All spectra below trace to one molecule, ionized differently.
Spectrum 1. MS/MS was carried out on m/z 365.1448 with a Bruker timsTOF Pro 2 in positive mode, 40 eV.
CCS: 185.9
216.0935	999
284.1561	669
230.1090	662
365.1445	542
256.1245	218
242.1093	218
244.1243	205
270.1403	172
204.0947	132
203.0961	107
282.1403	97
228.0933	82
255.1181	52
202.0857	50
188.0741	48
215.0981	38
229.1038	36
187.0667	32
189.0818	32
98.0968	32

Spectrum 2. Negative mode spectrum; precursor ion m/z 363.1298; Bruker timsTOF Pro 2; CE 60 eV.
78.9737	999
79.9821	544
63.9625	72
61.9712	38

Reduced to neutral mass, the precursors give 364.1375 from 365.1448 as [M+H]+; 364.1371 from 363.1298 as [M-H]-.
- Composition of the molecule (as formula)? C17H21FN4O2S
- For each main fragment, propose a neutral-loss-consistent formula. from the [M+H]+ precursor, 284.1561 C17H19FN3+, 256.1245 C15H15FN3+, 242.1093 C14H13FN3+, 230.1090 C13H13FN3+, 216.0935 C12H11FN3+
- Best-matching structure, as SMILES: Cc1cnc(N2CCC(CS(N)(=O)=O)CC2)nc1-c1ccccc1F
